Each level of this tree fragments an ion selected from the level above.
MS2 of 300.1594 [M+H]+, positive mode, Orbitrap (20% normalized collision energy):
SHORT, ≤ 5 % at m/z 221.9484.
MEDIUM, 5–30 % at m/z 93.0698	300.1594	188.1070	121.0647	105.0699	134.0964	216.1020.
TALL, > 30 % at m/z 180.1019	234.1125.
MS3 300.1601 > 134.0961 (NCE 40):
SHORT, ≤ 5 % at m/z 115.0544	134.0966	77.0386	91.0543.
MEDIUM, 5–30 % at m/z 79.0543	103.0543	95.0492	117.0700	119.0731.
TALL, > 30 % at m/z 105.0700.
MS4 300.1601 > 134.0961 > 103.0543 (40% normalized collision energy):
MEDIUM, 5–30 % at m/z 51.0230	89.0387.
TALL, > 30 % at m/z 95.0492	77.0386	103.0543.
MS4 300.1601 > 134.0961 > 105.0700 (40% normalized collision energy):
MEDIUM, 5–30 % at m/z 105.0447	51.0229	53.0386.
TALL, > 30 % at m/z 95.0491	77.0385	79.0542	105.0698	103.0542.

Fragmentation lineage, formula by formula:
C18H22NO3+ -(C9H10O3)-> C9H12N+ -(CH5N)-> C8H7+
C18H22NO3+ -(C9H10O3)-> C9H12N+ -(CH3N)-> C8H9+
Q: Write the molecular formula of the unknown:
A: C18H21NO3
Q: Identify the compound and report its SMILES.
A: O=C(O)CN(CCc1ccccc1)C(=O)C1CC2C=CC1C2
